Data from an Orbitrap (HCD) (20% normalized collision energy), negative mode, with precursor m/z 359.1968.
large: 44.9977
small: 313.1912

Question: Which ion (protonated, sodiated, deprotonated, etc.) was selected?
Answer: [M+HCOO]-
Question: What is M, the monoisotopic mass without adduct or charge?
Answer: 314.1994
Question: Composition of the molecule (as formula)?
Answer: C19H26N2O2
Question: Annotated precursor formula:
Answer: C20H27N2O4-
Question: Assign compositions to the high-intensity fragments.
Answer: 313.1912 C19H25N2O2-
Question: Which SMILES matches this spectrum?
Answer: O=C(CC1CCCCC1)NCC1CC(=O)N(c2ccccc2)C1
